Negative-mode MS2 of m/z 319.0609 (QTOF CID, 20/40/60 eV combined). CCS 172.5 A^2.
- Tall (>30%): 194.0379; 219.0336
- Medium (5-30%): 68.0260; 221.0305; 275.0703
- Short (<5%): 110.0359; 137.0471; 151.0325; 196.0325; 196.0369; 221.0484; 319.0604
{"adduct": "[M-H]-", "formula": "C14H13ClN4O3", "smiles": "O=C(O)Cn1cnc(NC(=O)C2CC2c2ccccc2Cl)n1"}
